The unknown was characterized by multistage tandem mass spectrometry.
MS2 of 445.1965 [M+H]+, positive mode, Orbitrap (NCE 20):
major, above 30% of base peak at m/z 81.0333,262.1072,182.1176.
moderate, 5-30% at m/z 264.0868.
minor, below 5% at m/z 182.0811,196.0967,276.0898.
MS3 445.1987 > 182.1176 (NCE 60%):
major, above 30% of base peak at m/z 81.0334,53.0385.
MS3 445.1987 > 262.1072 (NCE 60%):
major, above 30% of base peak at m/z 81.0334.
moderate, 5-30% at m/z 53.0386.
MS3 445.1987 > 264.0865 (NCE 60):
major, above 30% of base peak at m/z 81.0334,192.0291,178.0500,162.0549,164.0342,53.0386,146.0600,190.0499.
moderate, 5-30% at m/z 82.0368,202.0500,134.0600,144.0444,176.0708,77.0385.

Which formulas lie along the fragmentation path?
C23H29N2O7+ -(C13H13NO5)-> C10H16NO2+
C23H29N2O7+ -(C9H13NO3)-> C14H16NO4+
C23H29N2O7+ -(C10H15NO2)-> C13H14NO5+
- Composition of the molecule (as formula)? C23H28N2O7
- Candidate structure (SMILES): COc1cc(NC(=O)C2C3C=CC4(CN(CC5CCCO5)C(=O)C24)O3)cc(OC)c1OC
